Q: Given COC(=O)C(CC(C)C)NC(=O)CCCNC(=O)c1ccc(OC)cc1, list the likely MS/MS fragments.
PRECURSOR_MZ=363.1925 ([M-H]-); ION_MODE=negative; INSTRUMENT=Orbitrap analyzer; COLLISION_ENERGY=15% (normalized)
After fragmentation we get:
150.0549: 4, 151.0388: 5, 179.1176: 8, 202.0858: 11, 287.1744: 37, 331.1640: 100
